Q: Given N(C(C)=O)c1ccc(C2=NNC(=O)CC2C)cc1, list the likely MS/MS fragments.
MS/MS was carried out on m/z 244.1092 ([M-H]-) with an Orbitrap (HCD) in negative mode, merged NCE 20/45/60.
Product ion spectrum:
Ion m/z	Rel. Int.	assignment
41.998	8	CNO-
68.001	3	C2N2O-
117.045	6	C7H5N2-
131.048	3	C7H5N3-
159.092	8	C10H11N2-
201.090	12	C11H11N3O-
202.098	3	C11H12N3O-
244.108	100	C13H14N3O2-
